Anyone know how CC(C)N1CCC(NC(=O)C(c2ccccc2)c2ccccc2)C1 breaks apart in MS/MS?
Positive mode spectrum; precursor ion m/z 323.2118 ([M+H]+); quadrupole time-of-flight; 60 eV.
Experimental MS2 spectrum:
(70.0654 15%)
(115.0547 2%)
(128.0629 5%)
(141.0708 5%)
(151.0553 9%)
(152.0630 100%)
(165.0708 94%)
(167.0865 80%)
Collision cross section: 181.8
